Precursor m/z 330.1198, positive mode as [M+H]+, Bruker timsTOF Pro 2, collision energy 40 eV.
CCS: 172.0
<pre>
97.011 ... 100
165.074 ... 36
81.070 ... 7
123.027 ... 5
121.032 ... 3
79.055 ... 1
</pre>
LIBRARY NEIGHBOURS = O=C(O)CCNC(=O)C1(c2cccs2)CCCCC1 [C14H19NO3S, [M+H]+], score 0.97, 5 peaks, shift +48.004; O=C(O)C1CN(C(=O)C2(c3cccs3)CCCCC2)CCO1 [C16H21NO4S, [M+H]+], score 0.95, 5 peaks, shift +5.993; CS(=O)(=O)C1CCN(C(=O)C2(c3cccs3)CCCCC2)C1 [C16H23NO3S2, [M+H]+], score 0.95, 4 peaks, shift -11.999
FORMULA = C15H23NO3S2
FRAGMENTS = 165.074 C10H13S+; 123.027 C7H7S+; 121.032 C4H9O2S+; 97.011 C5H5S+; 81.070 C6H9+
GROUPS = amide; sulfone; thiophene
SMILES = CS(=O)(=O)CCCNC(=O)C1(c2cccs2)CCCCC1
